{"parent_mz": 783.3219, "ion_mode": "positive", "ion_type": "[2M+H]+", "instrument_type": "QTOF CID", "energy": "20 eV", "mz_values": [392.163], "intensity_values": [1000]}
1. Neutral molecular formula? C19H25N3O4S
